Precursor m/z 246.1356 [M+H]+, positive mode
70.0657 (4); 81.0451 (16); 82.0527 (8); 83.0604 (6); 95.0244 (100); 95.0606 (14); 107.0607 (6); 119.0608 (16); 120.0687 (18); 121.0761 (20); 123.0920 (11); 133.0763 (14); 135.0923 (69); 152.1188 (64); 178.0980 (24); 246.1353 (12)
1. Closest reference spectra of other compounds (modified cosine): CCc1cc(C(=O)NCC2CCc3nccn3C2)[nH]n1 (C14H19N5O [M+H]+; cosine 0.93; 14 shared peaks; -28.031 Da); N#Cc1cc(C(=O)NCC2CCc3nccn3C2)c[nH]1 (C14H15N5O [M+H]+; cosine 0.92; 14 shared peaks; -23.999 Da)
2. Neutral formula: C12H15N5O
3. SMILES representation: O=C(NCC1CCc2nccn2C1)c1cc[nH]n1
4. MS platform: Bruker timsTOF Pro 2
5. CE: 40 eV
6. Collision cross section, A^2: 154.7
